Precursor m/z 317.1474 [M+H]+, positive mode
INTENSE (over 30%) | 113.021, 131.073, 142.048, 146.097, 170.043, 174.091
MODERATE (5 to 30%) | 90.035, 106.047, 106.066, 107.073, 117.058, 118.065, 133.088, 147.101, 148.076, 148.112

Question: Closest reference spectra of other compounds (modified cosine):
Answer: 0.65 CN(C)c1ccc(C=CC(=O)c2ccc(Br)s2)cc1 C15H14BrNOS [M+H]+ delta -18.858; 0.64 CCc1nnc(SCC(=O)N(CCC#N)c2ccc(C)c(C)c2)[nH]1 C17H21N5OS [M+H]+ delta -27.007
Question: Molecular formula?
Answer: C15H19F3N2O2
Question: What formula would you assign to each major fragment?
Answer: 174.091 C11H12NO+, 170.043 C5H7F3NO2+, 146.097 C10H12N+, 142.048 C4H7F3NO+, 131.073 C9H9N+, 118.065 C8H8N+, 113.021 C3H4F3O+, 106.047 C4H6F2N+
Question: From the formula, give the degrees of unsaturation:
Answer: 6
Question: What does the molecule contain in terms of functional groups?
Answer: amide; alcohol; trifluoromethyl
Question: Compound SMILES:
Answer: CN(CC(O)C(F)(F)F)C(=O)c1cc(C2CC2)[nH]c1C1CC1
Question: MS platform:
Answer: Bruker timsTOF Pro 2
Question: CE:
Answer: 40 eV
Question: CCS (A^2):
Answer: 171.3
